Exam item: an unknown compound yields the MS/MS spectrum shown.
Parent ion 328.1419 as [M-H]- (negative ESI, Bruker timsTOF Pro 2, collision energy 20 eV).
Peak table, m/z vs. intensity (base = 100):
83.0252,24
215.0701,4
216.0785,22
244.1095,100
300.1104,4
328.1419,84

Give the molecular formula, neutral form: C16H19N5O3
Structure, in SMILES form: CCOc1nc2cc(C(=O)NC(C)(C)c3noc(C)n3)ccc2[nH]1
